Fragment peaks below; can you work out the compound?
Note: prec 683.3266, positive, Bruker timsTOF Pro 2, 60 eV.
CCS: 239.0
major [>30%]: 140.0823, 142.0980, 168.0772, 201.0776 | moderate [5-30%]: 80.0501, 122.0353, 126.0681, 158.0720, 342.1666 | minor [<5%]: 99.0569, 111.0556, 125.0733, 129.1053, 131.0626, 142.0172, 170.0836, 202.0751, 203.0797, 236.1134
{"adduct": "[2M+H]+", "formula": "C16H19N7O2", "smiles": "O=C(Nc1ccn(Cc2ccncc2)n1)N1CCN2C(=O)NCC2C1", "name": "3-oxo-N-{1-[(pyridin-4-yl)methyl]-1H-pyrazol-3-yl}-octahydroimidazo[1,5-a]pyrazine-7-carboxamide"}
